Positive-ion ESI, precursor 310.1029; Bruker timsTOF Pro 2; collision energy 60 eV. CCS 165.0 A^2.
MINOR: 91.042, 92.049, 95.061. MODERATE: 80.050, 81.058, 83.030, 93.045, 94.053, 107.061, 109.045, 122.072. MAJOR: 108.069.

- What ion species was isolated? [M+H]+
- Formula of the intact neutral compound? C14H16FN3O2S
- Identify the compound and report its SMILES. c1(N(C)C)ncccc1NS(=O)(=O)Cc1ccccc1F
